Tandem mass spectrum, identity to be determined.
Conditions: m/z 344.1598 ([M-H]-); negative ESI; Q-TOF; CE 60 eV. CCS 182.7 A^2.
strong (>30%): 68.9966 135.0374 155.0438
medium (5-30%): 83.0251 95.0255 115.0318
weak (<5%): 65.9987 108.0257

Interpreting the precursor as [M-H]- gives M = 344.1598 + 1.0073, i.e. 345.1671 Da.
formula_candidates=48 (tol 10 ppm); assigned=C16H22F3N3O2; error=+1.9 ppm; rdbe=6
Interpreting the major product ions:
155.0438 C4H6F3N2O-, loss of C12H15NO
135.0374 C4H5F2N2O-, loss of C12H16FNO
115.0318 C4H4FN2O-, loss of C12H17F2NO
95.0255 C4H3N2O-, loss of C12H18F3NO
83.0251 C3H3N2O-, loss of C13H18F3NO
68.9966 CF3-, loss of C15H21N3O2
Structure: c1(C(C)(C)CNC(=O)NCC(=O)NCC(F)(F)F)cccc(C)c1 (C16H22F3N3O2).
